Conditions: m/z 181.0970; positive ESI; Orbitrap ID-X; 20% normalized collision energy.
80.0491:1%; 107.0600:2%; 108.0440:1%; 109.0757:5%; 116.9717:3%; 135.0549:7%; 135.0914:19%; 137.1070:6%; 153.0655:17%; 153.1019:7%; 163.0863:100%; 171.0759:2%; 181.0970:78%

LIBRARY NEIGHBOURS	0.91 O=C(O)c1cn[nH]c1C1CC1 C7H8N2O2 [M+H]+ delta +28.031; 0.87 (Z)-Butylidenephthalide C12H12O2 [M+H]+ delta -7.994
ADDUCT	[M+H]+
CANDIDATE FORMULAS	C9H12N2O2 (-0.9 ppm), C4H13ClN6 (+3.9 ppm)
FORMULA	C9H12N2O2
SMILES	CCn1cc(C(=O)O)c(C2CC2)n1
